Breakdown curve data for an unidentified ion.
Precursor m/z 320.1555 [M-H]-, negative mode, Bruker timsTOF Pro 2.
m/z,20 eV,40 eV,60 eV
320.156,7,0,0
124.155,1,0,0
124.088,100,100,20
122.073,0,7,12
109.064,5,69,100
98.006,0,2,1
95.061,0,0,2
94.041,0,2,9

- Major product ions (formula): 124.088 C6H10N3-, 122.073 C6H8N3-
- Suggest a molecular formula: C15H23N5OS
- Elucidated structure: CCc1cc(NC(=O)NC(C)(CC)c2nc(C)cs2)n(C)n1
